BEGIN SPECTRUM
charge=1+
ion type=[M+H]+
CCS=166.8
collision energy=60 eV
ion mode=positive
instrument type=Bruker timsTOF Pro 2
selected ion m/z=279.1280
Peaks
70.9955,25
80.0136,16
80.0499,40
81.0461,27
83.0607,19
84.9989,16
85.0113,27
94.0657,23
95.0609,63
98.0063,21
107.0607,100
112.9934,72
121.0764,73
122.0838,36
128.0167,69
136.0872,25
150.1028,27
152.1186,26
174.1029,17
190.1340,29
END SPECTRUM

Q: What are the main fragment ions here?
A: 152.1186 C8H14N3+, 150.1028 C8H12N3+, 136.0872 C7H10N3+, 128.0167 C5H6NOS+, 122.0838 C7H10N2+, 121.0764 C7H9N2+, 107.0607 C6H7N2+, 81.0461 C4H5N2+
Q: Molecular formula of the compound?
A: C13H18N4OS
Q: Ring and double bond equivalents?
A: 7
Q: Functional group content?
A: methoxy; aniline nitrogen; pyrimidine
Q: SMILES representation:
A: COc1cc(CN(C)c2ccnc(C(C)C)n2)sn1
